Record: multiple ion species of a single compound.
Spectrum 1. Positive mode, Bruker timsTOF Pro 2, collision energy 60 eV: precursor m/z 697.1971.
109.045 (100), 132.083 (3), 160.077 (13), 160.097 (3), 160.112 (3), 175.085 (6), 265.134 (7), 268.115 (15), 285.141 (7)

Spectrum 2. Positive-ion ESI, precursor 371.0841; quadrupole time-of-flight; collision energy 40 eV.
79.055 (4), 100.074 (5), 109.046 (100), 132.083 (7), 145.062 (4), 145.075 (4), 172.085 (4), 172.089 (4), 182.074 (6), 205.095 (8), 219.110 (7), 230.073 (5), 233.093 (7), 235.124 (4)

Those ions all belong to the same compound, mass 348.0949 from 697.1971 as [2M+H]+; 348.0949 from 371.0841 as [M+Na]+.
{"formula": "C17H17FN2O3S", "fragments": "from the [M+Na]+ precursor, 109.046 C7H6F+", "smiles": "O=C1Cc2ccccc2N1CCNS(=O)(=O)Cc1ccc(F)cc1"}
